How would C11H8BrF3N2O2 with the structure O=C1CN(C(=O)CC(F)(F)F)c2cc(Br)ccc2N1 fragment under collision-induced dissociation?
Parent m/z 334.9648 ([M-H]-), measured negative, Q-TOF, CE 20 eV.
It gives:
# HIGH, over 30%
108.990,224.967,314.959,334.964
# MID, 5 to 30%
294.951
# LOW, up to 5%
78.918,222.951,246.951,274.946
CCS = 157.8
